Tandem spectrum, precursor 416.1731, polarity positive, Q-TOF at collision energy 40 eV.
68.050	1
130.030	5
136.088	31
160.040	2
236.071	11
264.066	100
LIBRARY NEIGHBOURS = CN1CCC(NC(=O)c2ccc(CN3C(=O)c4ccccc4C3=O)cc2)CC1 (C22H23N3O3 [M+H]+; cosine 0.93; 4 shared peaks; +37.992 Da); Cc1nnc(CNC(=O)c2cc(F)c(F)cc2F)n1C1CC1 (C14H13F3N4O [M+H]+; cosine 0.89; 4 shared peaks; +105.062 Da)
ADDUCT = [M+H]+
CANDIDATE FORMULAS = C18H30ClF3NO2P (+0.8 ppm), C23H21N5O3 (+3.3 ppm), C16H26N5O6P (+9.0 ppm); 123 CHNOPSFCl formulas within 10 ppm
FORMULA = C23H21N5O3
FRAGMENTS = 264.066 C16H10NO3+, 236.071 C15H10NO2+, 136.088 C7H10N3+, 130.030 C8H4NO+
SMILES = Cc1nc2n(n1)CCCC2NC(=O)c1ccc(CN2C(=O)c3ccccc3C2=O)cc1
